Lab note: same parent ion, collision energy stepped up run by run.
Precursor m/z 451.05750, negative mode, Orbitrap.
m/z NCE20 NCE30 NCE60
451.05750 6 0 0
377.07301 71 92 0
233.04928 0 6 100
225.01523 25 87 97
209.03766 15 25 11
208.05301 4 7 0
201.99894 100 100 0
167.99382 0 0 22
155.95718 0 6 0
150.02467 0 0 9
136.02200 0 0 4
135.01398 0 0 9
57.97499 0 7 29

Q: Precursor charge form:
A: [M-H]-
Q: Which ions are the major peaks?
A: 225.01523 C9H9N2OS2-, 57.97499 CNS-
Q: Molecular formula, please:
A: C18H20N4O4S3
Q: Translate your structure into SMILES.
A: CCOC(=O)Cc1csc(NC(=O)CSc2nc3sc(C)c(C)c3c(=O)n2C)n1
